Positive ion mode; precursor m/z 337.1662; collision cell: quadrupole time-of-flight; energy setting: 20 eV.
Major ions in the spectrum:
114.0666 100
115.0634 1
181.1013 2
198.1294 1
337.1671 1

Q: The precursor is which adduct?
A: [M+H]+
Q: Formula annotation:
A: C19H20N4O2
Q: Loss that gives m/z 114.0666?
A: C15H13NO
Q: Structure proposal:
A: Cc1nc(CNC(=O)NCCc2cccc(-c3ccccc3)c2)no1
